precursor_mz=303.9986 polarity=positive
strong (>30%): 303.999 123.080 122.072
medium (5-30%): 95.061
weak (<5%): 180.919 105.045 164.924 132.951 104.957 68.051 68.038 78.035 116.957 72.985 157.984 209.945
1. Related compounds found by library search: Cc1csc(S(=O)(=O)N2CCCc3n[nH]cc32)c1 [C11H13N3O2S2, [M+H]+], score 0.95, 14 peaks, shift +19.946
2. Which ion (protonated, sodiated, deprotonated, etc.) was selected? [M+H]+
3. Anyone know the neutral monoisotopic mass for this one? 302.9903
4. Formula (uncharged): C10H10ClN3O2S2
5. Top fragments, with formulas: 180.919 C4H2ClO2S2+; 122.072 C6H8N3+; 95.061 C5H7N2+
6. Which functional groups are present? sulfonamide, thiophene, pyrazole, aryl chloride
7. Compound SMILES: O=S(=O)(c1sccc1Cl)N1CCCc2n[nH]cc21
8. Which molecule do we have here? 4-[(3-chlorothiophen-2-yl)sulfonyl]-2H,4H,5H,6H,7H-pyrazolo[4,3-b]pyridine
9. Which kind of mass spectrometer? Bruker timsTOF Pro 2
10. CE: stepped 20/40/60 eV
11. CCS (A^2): 162.5
